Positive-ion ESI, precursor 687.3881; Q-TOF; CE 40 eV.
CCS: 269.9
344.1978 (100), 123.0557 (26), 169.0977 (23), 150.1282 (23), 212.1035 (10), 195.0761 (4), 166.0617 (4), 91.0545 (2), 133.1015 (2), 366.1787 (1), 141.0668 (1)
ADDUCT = [2M+H]+
FORMULA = C19H25N3O3
DIAGNOSTIC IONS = 91.0545 = benzyl/tropylium
SMILES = CCOC(=O)c1cc(NC(=O)NC(C)CCc2ccccc2)cn1C
